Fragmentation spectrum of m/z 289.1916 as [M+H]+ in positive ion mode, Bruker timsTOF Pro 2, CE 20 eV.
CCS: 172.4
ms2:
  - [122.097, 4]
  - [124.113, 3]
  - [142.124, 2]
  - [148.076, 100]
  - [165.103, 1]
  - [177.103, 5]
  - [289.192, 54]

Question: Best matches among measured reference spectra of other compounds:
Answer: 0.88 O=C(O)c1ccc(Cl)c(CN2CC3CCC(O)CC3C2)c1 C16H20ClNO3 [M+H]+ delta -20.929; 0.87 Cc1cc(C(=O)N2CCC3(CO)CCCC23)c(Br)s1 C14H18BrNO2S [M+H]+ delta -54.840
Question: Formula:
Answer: C17H24N2O2
Question: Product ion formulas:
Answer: 177.103 C10H13N2O+; 148.076 C9H10NO+; 124.113 C8H14N+; 122.097 C8H12N+
Question: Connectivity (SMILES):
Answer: O=C(NCC12CCCC1OCC2)c1cc2c([nH]1)CCCC2
